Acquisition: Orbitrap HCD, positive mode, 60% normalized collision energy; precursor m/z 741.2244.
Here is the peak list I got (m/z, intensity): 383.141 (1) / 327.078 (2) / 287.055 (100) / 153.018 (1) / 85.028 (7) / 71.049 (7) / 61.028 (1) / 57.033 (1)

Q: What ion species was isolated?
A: [M+H]+
Q: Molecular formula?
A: C33H40O19
Q: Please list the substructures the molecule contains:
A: phenol; alcohol; glycoside; benzene ring
Q: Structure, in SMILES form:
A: CC1OC(OCC2OC(Oc3c(-c4ccc(O)cc4)oc4cc(OC5OC(C)C(O)C(O)C5O)cc(O)c4c3=O)C(O)C(O)C2O)C(O)C(O)C1O
Q: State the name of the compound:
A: Robinin
Q: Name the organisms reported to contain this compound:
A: Melilotus officinalis, Phaseolus vulgaris, Oxytropis muricata and 13 more
